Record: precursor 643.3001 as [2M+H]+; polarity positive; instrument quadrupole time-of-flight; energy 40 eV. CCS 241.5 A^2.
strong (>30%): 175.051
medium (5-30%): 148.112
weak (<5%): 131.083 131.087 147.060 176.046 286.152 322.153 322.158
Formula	C19H19N3O2
Fragments	175.051 C9H7N2O2+, 148.112 C10H14N+, 131.087 C10H11+
Rdbe	12
Smiles	Cc1ccn(CC(=O)NCC2(c3ccccc3)CC2)c(=O)c1C#N
Name	2-(3-cyano-4-methyl-2-oxo-1,2-dihydropyridin-1-yl)-N-[(1-phenylcyclopropyl)methyl]acetamide
